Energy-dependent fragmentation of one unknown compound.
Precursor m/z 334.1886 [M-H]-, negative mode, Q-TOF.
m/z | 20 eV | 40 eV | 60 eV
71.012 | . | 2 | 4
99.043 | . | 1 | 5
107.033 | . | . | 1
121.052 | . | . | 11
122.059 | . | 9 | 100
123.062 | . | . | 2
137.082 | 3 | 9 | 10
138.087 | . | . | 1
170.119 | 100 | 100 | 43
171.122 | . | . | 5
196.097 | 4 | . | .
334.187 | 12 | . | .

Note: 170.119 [C9H16NO2-] is the top peak at low CE, replaced by 122.059 [C7H8NO-] once the energy is high.
{"formula": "C16H25N5O3", "smiles": "CC(NC(=O)Nc1cnc(N(C)C)nc1)C1CC(C(=O)O)C1(C)C"}
